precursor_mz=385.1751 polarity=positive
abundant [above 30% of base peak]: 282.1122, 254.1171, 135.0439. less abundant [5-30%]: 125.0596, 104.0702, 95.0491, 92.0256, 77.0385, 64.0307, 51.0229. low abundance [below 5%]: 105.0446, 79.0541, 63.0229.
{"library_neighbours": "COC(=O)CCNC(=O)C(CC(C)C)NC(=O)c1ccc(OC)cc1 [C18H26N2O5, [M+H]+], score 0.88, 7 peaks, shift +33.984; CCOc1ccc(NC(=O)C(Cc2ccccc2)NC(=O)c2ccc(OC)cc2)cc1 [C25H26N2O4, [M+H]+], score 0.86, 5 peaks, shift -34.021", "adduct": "[M+H]+", "candidate_formulas": "C15H25N6O4P (+0.9 ppm), C21H24N2O5 (-1.8 ppm), C21H30ClFOS (-3.0 ppm); 45 CHNOPSFCl formulas within 5 ppm", "formula": "C21H24N2O5", "groups": "ester; amide; methoxy; benzene ring", "smiles": "c1cccc(CC(NC(=O)c2ccc(OC)cc2)C(=O)NCCC(=O)OC)c1", "instrument": "Orbitrap ID-X, MSn scans merged into one pseudo-MS2", "collision_energy": "merged NCE 15/20/40/60"}
